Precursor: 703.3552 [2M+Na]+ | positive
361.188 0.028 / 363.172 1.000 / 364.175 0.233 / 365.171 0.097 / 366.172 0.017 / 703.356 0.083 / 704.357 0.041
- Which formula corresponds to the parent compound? C17H28N2O3S
- Which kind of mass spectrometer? Bruker timsTOF Pro 2
- CE: stepped 20/40/60 eV
- Collision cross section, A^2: 252.9
